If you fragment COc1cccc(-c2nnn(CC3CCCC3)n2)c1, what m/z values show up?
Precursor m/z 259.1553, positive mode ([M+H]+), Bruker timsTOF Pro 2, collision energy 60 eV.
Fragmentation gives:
strong (>30%): 108.057 [C5H6N3+] 134.061 78.047 [C6H6+] 91.055 [C7H7+] 77.040 [C6H5+]
medium (5-30%): 91.042 119.037 92.027 [C4H2N3+] 105.046 106.053 93.034 [C6H5O+] 79.043 105.034 [C7H5O+] 107.050 [C7H7O+] 120.058 [C6H6N3+] 90.047 [C7H6+] 89.039 [C7H5+] 119.049 65.039 [C5H5+]
weak (<5%): 103.042
